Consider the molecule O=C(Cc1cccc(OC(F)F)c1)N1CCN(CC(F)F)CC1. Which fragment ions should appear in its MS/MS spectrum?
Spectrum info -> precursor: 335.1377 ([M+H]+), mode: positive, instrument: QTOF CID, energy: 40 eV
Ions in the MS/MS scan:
[151.105,100] C6H13F2N2+ | [157.047,95] | [108.062,32] C4H8F2N+ | [109.045,11] C7H6F+ | [149.089,7] C6H11F2N2+ | [132.081,5] C9H10N+ | [88.056,5] C4H7FN+ | [292.096,4] C13H14F4NO2+ | [107.049,3] C7H7O+ | [160.076,3] C10H10NO+
[120.062,3] C5H8F2N+ | [131.098,2] C6H12FN2+
